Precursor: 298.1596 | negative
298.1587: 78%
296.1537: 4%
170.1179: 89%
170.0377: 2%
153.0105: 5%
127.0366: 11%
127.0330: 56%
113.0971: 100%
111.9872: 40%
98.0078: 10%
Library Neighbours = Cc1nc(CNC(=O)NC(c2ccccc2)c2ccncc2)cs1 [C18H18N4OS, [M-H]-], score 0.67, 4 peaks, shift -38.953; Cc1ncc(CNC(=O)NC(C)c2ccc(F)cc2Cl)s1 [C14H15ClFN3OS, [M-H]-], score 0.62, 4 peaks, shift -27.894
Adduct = [M-H]-
Formula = C14H25N3O2S
Fragments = 170.1179 C9H16NO2-; 127.0330 C5H7N2S-; 113.0971 C7H13O-; 98.0078 C4H4NS-
Rdbe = 4
Groups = alcohol; urea; thiazole
Smiles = Cc1ncc(CNC(=O)NCC(C)(C)C(O)C(C)C)s1
Instrument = Bruker timsTOF Pro 2
Collision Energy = 20 eV
Ccs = 174.3
